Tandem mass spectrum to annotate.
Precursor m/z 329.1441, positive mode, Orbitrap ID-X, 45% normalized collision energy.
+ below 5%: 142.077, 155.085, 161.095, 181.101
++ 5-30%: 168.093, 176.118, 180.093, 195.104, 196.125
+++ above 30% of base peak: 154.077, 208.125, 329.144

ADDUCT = [M+H]+
FORMULA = C14H21FN4O2S
SMILES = CCc1ncnc(N2CCC(NS(=O)(=O)C3CC3)CC2)c1F
